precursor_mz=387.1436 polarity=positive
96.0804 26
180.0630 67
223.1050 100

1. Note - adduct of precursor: [M+H]+
2. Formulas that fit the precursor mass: C17H18F4N4O2 (-0.7 ppm), C10H18F4N10S (-2.5 ppm), C14H27FN2O5S2 (+4.6 ppm); 65 CHNOPSFCl formulas within 5 ppm
3. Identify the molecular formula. C17H18F4N4O2
4. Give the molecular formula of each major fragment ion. 223.1050 C9H14F3N2O+; 180.0630 C7H9F3NO+; 96.0804 C6H10N+
5. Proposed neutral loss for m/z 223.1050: C8H5FN2O
6. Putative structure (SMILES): O=C(NCC(F)(F)F)C1CCN(Cc2noc(-c3ccc(F)cc3)n2)CC1
7. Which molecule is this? 1-{[5-(4-fluorophenyl)-1,2,4-oxadiazol-3-yl]methyl}-N-(2,2,2-trifluoroethyl)piperidine-4-carboxamide
8. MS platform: Orbitrap ID-X
9. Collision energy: NCE 60
